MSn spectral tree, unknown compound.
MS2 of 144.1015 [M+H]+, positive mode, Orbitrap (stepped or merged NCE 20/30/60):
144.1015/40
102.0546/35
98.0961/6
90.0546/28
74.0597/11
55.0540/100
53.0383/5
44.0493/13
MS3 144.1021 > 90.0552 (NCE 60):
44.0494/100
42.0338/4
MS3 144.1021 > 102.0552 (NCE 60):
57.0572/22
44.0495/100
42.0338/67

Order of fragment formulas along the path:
C7H14NO2+ -(C4H6)-> C3H8NO2+
C7H14NO2+ -(C3H6)-> C4H8NO2+
Formula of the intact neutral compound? C7H13NO2. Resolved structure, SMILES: CN(CC(=O)O)C1CCC1. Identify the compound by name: 2-[cyclobutyl(methyl)amino]acetic acid.
